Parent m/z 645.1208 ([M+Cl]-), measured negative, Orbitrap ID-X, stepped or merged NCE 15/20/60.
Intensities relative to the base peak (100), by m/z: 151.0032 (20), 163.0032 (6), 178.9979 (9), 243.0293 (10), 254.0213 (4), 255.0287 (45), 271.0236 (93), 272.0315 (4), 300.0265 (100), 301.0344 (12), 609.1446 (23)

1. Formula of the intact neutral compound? C27H30O16
2. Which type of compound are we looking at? Flavonoid glycosides
3. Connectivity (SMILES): CC1OC(OCC2OC(Oc3c(-c4ccc(O)c(O)c4)oc4cc(O)cc(O)c4c3=O)C(O)C(O)C2O)C(O)C(O)C1O
4. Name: RUTIN
